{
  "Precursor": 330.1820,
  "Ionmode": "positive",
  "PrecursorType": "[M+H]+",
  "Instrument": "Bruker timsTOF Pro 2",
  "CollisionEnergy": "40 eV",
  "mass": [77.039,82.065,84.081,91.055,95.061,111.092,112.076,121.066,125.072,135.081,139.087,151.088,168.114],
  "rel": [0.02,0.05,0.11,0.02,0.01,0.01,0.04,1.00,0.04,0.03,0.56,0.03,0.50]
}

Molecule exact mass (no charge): 329.1739
Predicted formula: C18H23N3O3
Neutral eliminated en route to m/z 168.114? C10H10O2
Q: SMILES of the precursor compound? COc1ccc(CCC(=O)N2CCCC(c3nc(C)no3)C2)cc1
